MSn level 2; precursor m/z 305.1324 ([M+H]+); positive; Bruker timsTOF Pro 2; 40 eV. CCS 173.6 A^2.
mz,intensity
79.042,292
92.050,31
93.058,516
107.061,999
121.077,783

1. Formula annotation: C16H20N2O2S
2. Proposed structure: Cc1cc(C)c(S(=O)(=O)N(C)Cc2cccnc2)c(C)c1
